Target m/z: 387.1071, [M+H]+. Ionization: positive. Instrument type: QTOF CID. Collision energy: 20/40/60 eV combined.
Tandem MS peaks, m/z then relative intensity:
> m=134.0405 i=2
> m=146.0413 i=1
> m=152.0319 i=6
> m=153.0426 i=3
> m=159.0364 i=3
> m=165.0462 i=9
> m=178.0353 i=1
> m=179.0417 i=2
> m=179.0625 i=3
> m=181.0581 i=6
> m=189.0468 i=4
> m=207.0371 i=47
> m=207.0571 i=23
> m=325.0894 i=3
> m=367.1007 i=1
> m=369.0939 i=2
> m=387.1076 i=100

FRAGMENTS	207.0571 C10H8FN2O2+; 165.0462 C8H6FN2O+
FORMULA	C19H13F3N4O2
GROUPS	amide; lactam; benzene ring; pyrazole; aryl fluoride
SMILES	O=C1CCc2cc(NC(=O)c3ccn(-c4ccc(F)cc4F)n3)c(F)cc2N1
